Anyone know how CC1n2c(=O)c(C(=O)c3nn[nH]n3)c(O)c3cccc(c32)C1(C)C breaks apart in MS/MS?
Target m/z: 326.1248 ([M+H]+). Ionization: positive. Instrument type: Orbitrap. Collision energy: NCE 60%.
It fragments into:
strong (>30%): 132.0443 [C8H6NO+] 146.0599 146.0963 150.0549 188.1069 [C12H14NO+] 200.0341 214.0499 [C12H8NO3+] 228.0656 [C13H10NO3+] 254.0811 [C15H12NO3+] 256.0967 [C15H14NO3+] 274.1075 [C16H12N5+]
medium (5-30%): 130.0650 145.0886 [C10H11N+] 160.1121 185.0835 [C12H11NO+] 213.0784 [C13H11NO2+] 213.1151 [C14H15NO+] 218.0448 232.0605 240.0654 [C14H10NO3+]
